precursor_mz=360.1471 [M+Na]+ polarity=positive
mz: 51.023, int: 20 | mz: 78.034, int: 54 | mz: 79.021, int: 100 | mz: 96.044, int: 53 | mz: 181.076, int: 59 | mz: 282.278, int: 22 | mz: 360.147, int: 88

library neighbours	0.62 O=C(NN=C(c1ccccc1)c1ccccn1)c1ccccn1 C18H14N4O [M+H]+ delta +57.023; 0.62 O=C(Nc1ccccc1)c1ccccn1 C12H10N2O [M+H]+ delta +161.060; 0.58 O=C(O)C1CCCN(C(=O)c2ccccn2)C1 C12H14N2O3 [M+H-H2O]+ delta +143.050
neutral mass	337.1572
candidate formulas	C15H29ClNO3P (+1.5 ppm), C9H22F3N5O5 (+1.7 ppm), C15H23N5O2S (+1.9 ppm), C14H25ClFN3O3 (+3.1 ppm); 17 CHNOPSFCl formulas within 5 ppm
formula	C15H23N5O2S
fragments	78.034 C5H4N+; 51.023 C4H3+
smiles	CCn1cc(S(=O)(=O)N2CCCC(c3ccn(C)n3)C2)nc1C
instrument	Orbitrap ID-X, MSn scans merged into one pseudo-MS2
collision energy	NCE 20/40/45/60 merged
